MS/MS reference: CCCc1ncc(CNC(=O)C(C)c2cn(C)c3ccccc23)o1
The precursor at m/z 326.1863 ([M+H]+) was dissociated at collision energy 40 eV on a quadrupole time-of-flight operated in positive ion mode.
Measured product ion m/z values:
82.0292 (4, C4H4NO+), 112.0761 (3, C6H10NO+), 124.0761 (7, C7H10NO+), 125.0718 (6, C6H9N2O+), 143.0733 (9, C10H9N+), 158.0971 (100, C11H12N+)
